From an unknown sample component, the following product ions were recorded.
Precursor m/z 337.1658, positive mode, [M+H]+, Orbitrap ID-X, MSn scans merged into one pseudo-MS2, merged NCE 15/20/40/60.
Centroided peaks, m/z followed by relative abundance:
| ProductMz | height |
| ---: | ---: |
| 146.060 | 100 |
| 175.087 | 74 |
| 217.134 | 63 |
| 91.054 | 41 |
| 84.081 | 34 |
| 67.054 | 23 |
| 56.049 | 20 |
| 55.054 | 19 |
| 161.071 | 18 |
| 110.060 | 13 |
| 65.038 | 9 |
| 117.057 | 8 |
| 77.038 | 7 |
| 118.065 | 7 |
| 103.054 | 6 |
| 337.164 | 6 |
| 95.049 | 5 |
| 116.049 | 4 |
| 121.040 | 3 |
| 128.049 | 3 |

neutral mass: 336.1586
fragments: 217.134 C13H17N2O+, 175.087 C10H11N2O+, 146.060 C9H8NO+, 91.054 C7H7+, 84.081 C5H10N+, 67.054 C5H7+, 56.049 C3H6N+, 55.054 C4H7+
formula: C19H20N4O2
rdbe: 12
groups: nitrile; urea; benzene ring; pyridine; piperidine
smiles: c1ccc(C)cc1NC(=O)N1CCC(Oc2ncccc2C#N)CC1
